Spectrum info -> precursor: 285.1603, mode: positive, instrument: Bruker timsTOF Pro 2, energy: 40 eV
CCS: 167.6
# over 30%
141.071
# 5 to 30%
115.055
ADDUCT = [M+H]+
NEUTRAL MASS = 284.1525
FORMULA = C17H20N2O2
FRAGMENTS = 141.071 C11H9+
SMILES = COC1CC(C(N)=O)N(Cc2ccc3ccccc3c2)C1
